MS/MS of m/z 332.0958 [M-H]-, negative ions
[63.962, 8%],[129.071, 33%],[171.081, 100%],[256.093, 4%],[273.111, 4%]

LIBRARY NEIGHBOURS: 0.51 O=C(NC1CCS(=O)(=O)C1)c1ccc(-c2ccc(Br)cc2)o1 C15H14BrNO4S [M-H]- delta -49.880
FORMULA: C17H19NO4S
PRECURSOR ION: C17H18NO4S-
SMILES: Cc1oc(-c2ccccc2)c(C(=O)NC2CCS(=O)(=O)C2)c1C
INSTRUMENT: Bruker timsTOF Pro 2
COLLISION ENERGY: 40 eV
CCS: 202.3
